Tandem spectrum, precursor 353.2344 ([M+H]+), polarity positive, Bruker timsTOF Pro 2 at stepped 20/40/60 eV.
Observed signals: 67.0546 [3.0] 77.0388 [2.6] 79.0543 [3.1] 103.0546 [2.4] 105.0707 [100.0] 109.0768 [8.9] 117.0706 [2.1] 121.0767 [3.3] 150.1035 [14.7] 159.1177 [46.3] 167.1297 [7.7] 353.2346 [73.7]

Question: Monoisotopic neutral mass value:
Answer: 352.2263
Question: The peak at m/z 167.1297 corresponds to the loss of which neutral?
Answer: C13H14O
Question: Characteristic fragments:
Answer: 77.0388 = phenyl
Question: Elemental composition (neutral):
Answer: C21H28N4O
Question: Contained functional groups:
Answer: amide, primary amine, benzene ring, pyrrolidine, imidazole
Question: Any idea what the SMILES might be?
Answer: Cc1ccccc1C1(C(=O)N2CC(N)C(c3cn(C)cn3)C2)CCCC1
Question: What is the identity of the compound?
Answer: rac-(3R,4S)-4-(1-methyl-1H-imidazol-4-yl)-1-[1-(2-methylphenyl)cyclopentanecarbonyl]pyrrolidin-3-amine
